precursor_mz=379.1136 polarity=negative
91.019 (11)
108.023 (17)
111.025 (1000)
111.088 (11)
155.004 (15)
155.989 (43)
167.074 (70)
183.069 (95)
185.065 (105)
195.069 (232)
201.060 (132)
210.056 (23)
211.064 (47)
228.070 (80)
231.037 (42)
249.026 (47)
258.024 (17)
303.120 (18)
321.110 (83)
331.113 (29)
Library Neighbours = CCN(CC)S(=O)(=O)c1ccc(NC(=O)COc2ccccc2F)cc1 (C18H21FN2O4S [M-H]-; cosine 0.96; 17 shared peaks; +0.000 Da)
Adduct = [M-H]-
Formula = C18H21FN2O4S
Precursor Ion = C18H20FN2O4S-
Groups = amide, sulfonamide, benzene ring, aryl fluoride
Smiles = CC(C)N(C)S(=O)(=O)c1ccc(NC(=O)COc2ccccc2F)cc1
Instrument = Bruker timsTOF Pro 2
Collision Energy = 40 eV
Ccs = 194.3
